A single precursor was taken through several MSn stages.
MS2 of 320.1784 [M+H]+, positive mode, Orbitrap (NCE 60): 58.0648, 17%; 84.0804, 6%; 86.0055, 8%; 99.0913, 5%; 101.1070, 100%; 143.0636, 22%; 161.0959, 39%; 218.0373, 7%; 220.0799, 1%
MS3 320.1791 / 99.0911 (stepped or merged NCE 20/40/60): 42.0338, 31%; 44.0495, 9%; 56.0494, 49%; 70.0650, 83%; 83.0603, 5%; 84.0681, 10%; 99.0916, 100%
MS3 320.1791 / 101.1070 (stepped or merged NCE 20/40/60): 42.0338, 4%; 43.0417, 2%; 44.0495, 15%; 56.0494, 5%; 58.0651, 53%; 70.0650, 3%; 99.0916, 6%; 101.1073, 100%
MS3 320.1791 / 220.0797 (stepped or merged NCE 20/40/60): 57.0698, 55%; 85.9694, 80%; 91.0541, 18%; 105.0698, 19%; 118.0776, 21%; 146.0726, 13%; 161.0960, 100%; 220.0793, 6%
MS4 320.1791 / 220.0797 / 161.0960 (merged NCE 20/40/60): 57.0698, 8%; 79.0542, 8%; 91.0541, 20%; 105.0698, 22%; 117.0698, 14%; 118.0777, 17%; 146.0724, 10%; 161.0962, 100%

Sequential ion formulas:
C17H26N3OS+, minus C12H15NOS gives C5H11N2+
C17H26N3OS+, minus C12H13NOS gives C5H13N2+
C17H26N3OS+, minus C5H12N2 gives C12H14NOS+, minus CHNS gives C11H13O+
Neutral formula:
C17H25N3OS
Please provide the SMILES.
CN1CCN(C(=S)NC(=O)c2ccc(C(C)(C)C)cc2)CC1
